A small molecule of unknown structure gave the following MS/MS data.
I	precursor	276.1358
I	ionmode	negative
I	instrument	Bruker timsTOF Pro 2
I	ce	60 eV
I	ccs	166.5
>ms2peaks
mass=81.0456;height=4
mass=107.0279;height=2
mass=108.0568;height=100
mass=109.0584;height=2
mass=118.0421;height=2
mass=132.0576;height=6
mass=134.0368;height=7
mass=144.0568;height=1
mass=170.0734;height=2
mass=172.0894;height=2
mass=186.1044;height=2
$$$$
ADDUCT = [M-H]-
NEUTRAL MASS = 277.1426
PRECURSOR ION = C14H18N3O3-
FRAGMENTS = 134.0368 C6H4N3O-, 132.0576 C7H6N3-, 108.0568 C5H6N3-
FORMULA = C14H19N3O3
RDBE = 7
GROUPS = amide, pyridine
SMILES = CC(=O)Nc1cccnc1NC(=O)C1CCCOC1C
